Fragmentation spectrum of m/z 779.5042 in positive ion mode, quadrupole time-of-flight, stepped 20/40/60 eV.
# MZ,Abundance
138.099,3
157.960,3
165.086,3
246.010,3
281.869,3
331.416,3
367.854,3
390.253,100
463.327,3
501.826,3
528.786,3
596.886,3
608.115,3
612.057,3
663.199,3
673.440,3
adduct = [2M+H]+
formula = C22H32FN3O2
groups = amide, secondary amine, benzene ring, piperidine, aryl fluoride
smiles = CC(CC(=O)N1CCCN(C(=O)Cc2cccc(F)c2)CC1)C1CCNCC1
